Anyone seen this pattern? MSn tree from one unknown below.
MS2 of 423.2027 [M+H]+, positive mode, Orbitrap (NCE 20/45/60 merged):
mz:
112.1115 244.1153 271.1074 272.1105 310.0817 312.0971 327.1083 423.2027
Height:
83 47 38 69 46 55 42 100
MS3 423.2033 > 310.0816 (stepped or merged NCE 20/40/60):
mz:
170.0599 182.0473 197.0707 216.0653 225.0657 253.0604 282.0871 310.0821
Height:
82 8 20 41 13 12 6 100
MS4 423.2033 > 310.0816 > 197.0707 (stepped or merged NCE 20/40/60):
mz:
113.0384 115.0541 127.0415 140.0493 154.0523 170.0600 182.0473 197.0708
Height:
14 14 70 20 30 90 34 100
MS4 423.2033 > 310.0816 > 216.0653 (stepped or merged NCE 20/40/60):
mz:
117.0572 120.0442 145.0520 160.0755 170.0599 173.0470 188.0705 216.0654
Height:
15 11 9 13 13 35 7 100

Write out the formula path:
C23H27N4O4+ -(C7H15N)-> C16H12N3O4+
Formula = C23H26N4O4
Smiles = COc1ccc(-n2c(=O)n(C)c(=O)c3cc(C(=O)NC4CCCCCC4)cnc32)cc1
Name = N-CYCLOHEPTYL-1-(4-METHOXYPHENYL)-3-METHYL-2,4-DIOXO-1H,2H,3H,4H-PYRIDO[2,3-D]PYRIMIDINE-6-CARBOXAMIDE
